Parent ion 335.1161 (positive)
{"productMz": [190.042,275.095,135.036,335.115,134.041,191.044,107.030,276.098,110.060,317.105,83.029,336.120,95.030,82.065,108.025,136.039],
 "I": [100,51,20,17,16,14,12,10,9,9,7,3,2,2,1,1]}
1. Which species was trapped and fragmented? [M+H]+
2. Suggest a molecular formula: C15H15FN4O4
3. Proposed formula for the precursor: C15H16FN4O4+
4. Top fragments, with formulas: 275.095 C13H12FN4O2+, 190.042 C9H5FN3O+, 110.060 C6H8NO+
5. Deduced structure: O=C(O)CC1CN(C(=O)c2cnn(-c3ccc(F)cc3)n2)CCO1
6. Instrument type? Bruker timsTOF Pro 2
7. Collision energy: 20/40/60 eV combined
8. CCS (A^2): 174.5
